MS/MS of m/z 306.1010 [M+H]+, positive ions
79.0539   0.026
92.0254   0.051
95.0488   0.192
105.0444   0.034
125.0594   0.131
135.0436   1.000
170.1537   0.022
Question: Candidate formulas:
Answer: C10H21F2NO3S2 (+2.1 ppm), C13H15N5O2S (-3.0 ppm), C8H18F2N3O5P (-4.9 ppm); 25 CHNOPSFCl formulas within 5 ppm
Question: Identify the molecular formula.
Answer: C13H15N5O2S
Question: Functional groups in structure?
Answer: amide, methoxy, thioether, benzene ring
Question: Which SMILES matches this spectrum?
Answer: C1SCCN(C(=O)c2ccc(OC)cc2)C1c1nn[nH]n1
Question: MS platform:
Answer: Orbitrap ID-X
Question: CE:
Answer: NCE 15/20/60 merged
